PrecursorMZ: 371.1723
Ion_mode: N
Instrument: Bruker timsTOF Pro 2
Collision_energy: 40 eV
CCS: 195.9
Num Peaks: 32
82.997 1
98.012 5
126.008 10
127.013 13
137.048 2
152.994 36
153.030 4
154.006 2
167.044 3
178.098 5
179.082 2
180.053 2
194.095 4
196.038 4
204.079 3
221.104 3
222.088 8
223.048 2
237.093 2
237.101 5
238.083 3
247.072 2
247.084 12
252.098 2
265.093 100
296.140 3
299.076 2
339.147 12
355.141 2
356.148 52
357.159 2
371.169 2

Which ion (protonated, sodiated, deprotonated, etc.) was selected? [M-H]-. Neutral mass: 372.1798. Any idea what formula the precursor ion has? C19H23N4O4-. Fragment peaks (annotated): 356.148 C18H20N4O4-; 265.093 C11H13N4O4-; 247.084 C11H11N4O3-; 152.994 C5HN2O4-; 127.013 C4H3N2O3-. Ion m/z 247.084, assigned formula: C11H11N4O3-. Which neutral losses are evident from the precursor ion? CH3 (a methyl radical) to 356.148. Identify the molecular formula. C19H24N4O4. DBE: 10. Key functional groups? amide, methoxy, tertiary amine, benzene ring, pyrimidine. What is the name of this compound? 6-(4-benzyl-7-methyl-1,4-diazepane-1-carbonyl)-5-methoxy-1,2,3,4-tetrahydropyrimidine-2,4-dione. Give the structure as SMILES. COc1c(C(=O)N2CCN(Cc3ccccc3)CCC2C)[nH]c(=O)[nH]c1=O.
